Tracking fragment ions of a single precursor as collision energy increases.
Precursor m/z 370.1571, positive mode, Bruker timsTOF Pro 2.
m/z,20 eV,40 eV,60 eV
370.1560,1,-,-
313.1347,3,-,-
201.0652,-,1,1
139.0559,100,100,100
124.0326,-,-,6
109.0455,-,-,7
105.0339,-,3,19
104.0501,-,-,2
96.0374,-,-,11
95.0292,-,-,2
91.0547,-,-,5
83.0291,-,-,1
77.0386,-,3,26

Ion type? [M+H]+
Top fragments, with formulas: 139.0559 C8H8FO+; 105.0339 C7H5O+; 96.0374 C6H5F+; 77.0386 C6H5+
What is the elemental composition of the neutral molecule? C20H20FN3O3
Output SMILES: COc1ccc(CN(C)C(=O)c2nn(-c3ccccc3)cc2OC)cc1F
